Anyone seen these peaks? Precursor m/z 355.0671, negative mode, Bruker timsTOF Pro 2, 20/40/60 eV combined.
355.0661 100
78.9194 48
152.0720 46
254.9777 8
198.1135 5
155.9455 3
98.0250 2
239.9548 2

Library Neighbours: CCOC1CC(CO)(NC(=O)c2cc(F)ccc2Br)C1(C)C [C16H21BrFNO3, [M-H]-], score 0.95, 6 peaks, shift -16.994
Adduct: [M-H]-
Formula: C15H21BrN2O3
Fragments: 254.9777 C9H8BrN2O2-; 152.0720 C8H10NO2-; 78.9194 Br-
Diagnostic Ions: 78.9194 = bromide
Name: 3-bromo-N-[3-ethoxy-1-(hydroxymethyl)-2,2-dimethylcyclobutyl]pyridine-4-carboxamide
Smiles: CCOC1CC(CO)(NC(=O)c2ccncc2Br)C1(C)C
